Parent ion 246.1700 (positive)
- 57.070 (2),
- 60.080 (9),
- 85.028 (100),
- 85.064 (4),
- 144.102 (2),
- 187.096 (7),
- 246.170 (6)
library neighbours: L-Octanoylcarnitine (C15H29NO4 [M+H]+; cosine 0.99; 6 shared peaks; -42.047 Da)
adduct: [M]+
formula: C12H24NO4+
fragments: 187.096 C9H15O4+; 85.028 C4H5O2+; 60.080 C3H10N+
np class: Fatty acids / Fatty esters / Fatty acyl carnitines
smiles: O=C(O)CC(C[N+](C)(C)C)OC(=O)CC(C)C
name: isovaleryl-l-carnitine
reported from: Panax ginseng
instrument: Orbitrap ID-X
collision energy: NCE 30
